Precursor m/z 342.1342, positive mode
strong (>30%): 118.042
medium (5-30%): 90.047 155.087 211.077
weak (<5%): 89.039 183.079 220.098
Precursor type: [M+H]+. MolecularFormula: C19H19NO5. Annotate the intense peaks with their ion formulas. 211.077 C14H11O2+, 118.042 C8H6O+, 90.047 C7H6+. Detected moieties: carboxylic acid; amide; benzene ring; morpholine. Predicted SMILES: O=C(O)C1CN(C(=O)c2ccc(COc3ccccc3)cc2)CCO1. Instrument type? Bruker timsTOF Pro 2. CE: 40 eV. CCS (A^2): 261.3.
